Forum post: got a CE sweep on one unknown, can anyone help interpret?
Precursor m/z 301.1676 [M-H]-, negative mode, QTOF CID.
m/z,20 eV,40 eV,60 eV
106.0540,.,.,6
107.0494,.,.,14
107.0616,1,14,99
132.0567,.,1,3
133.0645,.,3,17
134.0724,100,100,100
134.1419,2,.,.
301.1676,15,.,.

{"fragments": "134.0724 C7H8N3-, 133.0645 C9H9O-, 107.0616 C6H7N2-, 107.0494 C7H7O-", "formula": "C16H22N4O2", "smiles": "O=C(Nc1cnc(C2CC2)nc1)NC1CCOC(C2CC2)C1"}
